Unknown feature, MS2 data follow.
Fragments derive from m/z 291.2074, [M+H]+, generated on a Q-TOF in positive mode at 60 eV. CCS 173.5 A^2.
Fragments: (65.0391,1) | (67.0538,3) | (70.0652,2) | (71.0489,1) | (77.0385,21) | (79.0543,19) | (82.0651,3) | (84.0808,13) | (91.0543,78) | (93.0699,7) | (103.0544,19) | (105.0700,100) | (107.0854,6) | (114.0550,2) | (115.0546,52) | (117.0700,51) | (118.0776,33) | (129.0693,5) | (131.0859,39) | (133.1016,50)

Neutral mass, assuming [M+H]+: 291.2074 - 1.0073 = 290.2001 Da.
For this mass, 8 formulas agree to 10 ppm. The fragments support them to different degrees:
C10H26N8S 0.0 ppm, 11%
C14H27FN2O3 -1.5 ppm, 5%
C17H26N2O2 +2.4 ppm, 100%
C10H23FN8O +7.7 ppm, 18%
Record: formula C17H26N2O2; mass accuracy +2.4 ppm; RDBE 6; chosen by fragment support.
Taking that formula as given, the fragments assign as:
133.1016 C10H13+, loss of C7H14N2O2
131.0859 C10H11+, loss of C7H16N2O2
118.0776 C9H10+, loss of C8H17N2O2
117.0700 C9H9+, loss of C8H18N2O2
115.0546 C9H7+, loss of C8H20N2O2
105.0700 C8H9+, loss of C9H18N2O2
91.0543 C7H7+, loss of C10H20N2O2; benzyl/tropylium
Which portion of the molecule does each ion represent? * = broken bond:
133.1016 *C(C)c1cc(C)ccc1C
131.0859 *C(C)c1cc(C)ccc1C
105.0700 *c1cc(C)ccc1C
These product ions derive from C(C)(NC(=O)N1CCC(OC)CC1)c1cc(C)ccc1C, molecular formula C17H26N2O2.
